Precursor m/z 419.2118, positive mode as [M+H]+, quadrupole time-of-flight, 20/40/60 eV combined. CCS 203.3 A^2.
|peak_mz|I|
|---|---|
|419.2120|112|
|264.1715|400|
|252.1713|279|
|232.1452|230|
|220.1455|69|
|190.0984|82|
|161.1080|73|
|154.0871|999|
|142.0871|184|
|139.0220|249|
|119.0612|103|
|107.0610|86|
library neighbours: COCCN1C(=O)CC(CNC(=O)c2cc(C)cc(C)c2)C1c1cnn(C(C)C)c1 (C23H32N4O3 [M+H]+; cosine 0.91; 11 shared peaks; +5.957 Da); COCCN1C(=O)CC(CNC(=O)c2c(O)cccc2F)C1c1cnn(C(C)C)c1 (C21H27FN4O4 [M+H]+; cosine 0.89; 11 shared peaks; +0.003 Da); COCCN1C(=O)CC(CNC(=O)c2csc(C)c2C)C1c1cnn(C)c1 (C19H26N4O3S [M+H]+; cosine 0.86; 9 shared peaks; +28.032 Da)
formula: C21H30N4O3S
precursor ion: C21H31N4O3S+
fragments: 264.1715 C14H22N3O2+; 252.1713 C13H22N3O2+; 232.1452 C13H18N3O+; 154.0871 C8H12NO2+; 139.0220 C7H7OS+
smiles: COCCN1C(=O)CC(CNC(=O)c2cc(C)sc2C)C1c1cnn(C(C)C)c1
